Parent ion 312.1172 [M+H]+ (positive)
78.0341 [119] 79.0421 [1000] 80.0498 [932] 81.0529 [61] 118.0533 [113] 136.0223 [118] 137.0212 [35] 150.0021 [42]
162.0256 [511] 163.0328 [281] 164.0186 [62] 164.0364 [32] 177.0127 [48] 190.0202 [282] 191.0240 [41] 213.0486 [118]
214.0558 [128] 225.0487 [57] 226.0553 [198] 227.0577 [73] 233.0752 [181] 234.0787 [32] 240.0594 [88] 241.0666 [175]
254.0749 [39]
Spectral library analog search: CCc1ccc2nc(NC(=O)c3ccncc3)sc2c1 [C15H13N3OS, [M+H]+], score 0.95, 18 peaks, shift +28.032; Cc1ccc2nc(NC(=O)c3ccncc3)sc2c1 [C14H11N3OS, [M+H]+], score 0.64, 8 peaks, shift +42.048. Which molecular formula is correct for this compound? C17H17N3OS. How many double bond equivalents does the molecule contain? 11. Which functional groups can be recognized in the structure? amide; benzene ring; pyridine; thiazole. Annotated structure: CCCCc1ccc2nc(NC(=O)c3ccncc3)sc2c1. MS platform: Bruker timsTOF Pro 2. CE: 60 eV. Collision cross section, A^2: 185.2.
